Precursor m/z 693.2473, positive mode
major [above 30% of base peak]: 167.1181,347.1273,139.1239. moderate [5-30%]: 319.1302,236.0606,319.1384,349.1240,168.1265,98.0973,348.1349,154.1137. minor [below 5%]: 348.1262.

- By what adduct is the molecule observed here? [2M+H]+
- What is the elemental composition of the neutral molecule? C17H19ClN4O2
- Which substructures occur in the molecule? lactam, tertiary amine, benzene ring, piperidine, piperazine, pyrimidine, aryl chloride
- Structural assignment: O=C1CN(Cc2nc3ccc(Cl)cc3c(=O)[nH]2)CC2CCCCN12
- Instrument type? Bruker timsTOF Pro 2
- Which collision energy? 60 eV
- Collision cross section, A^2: 236.1
